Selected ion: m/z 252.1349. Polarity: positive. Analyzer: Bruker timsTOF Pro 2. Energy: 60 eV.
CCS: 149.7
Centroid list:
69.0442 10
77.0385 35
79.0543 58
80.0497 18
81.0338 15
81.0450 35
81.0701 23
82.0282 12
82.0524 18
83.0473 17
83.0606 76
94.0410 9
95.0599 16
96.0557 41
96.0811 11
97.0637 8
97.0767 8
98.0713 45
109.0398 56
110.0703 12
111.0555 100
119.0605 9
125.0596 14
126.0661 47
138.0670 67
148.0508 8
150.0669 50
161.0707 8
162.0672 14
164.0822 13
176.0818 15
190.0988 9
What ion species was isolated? [M+H]+. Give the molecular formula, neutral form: C12H17N3O3. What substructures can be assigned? carboxylic acid, piperidine. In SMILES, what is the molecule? c1(N2CCCC(CC(=O)O)C2)nccn(C)c1=O. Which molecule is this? 2-[1-(4-methyl-3-oxo-3,4-dihydropyrazin-2-yl)piperidin-3-yl]acetic acid.
